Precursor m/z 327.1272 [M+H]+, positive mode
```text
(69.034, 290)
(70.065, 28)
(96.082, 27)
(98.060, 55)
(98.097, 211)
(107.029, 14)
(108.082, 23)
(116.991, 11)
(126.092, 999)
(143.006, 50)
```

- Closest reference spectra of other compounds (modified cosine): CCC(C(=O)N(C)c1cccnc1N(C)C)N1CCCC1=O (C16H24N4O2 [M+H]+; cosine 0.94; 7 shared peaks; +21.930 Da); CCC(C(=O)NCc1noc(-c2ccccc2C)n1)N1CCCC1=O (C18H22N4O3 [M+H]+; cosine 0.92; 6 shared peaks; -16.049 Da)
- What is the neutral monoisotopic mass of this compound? 326.1197
- Possible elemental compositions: C9H19F5N4OS (-0.2 ppm), C16H20ClFN2O2 (+0.6 ppm), C16H22O5S (+3.5 ppm), C12H13F3N8 (-4.9 ppm), C14H19ClF4N2 (+8.1 ppm); 51 CHNOPSFCl formulas within 10 ppm
- What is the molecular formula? C16H20ClFN2O2
- What's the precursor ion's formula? C16H21ClFN2O2+
- Key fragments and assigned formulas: 143.006 C7H5ClF+, 126.092 C7H12NO+, 98.097 C6H12N+, 98.060 C5H8NO+, 69.034 C4H5O+
- Is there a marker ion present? 70.065 = pyrrolinium (proline/pyrrolidine immonium)
- Structure, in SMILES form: C(c1ccc(Cl)c(F)c1)N(C)C(=O)C(CC)N1CCCC1=O
- MS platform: Bruker timsTOF Pro 2
- Collision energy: 60 eV
- Collision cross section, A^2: 175.3
